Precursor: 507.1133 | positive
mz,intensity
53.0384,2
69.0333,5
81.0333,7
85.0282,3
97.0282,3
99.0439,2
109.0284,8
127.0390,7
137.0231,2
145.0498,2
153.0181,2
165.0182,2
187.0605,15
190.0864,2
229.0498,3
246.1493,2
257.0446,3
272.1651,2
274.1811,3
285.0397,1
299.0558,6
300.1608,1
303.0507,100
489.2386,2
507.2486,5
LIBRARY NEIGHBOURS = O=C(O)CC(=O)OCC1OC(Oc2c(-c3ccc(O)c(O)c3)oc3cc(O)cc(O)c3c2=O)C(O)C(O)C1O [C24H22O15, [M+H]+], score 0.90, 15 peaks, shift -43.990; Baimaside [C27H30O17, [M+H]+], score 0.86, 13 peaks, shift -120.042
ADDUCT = [M+H]+
FORMULA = C23H22O13
CLASS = Flavonoids / Flavonoid glycosides
NP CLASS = Shikimates and Phenylpropanoids > Flavonoids
GROUPS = ester; phenol; alcohol; glycoside; benzene ring
SMILES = O=c1c(OC2OC(COC(C)=O)C(O)C(O)C2O)c(-c2ccc(O)c(O)c2)oc2cc(O)cc(O)c12
INSTRUMENT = Orbitrap ID-X
COLLISION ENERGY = stepped or merged NCE 20/30/60
